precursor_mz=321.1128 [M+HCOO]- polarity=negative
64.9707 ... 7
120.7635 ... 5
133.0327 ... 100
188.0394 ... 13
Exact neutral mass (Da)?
276.1144
What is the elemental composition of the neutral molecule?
C11H20N2O4S
Annotated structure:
O=C(NCC1CCCCS1(=O)=O)N1CCOCC1
Which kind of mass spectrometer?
Bruker timsTOF Pro 2
Collision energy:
40 eV
Collision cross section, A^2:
171.4
